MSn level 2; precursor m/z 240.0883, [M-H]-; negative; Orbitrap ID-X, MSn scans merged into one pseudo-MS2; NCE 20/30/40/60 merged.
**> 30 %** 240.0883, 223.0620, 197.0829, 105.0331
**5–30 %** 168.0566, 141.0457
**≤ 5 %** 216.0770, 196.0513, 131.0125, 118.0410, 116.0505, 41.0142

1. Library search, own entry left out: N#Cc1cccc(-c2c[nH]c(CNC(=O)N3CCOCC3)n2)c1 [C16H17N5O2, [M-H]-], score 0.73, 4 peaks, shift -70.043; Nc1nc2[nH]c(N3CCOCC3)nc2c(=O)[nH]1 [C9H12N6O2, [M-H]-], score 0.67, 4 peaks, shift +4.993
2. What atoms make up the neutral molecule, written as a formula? C12H11N5O
3. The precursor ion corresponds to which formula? C12H10N5O-
4. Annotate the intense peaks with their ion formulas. 223.0620 C12H7N4O-, 197.0829 C11H9N4-, 131.0125 C6HN3O-, 118.0410 C6H4N3-, 105.0331 C5H3N3-
5. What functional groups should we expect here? pyridine; pyrimidine
6. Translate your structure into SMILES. Nc1nc(=O)c2[nH]cc(Cc3cccnc3)c2[nH]1
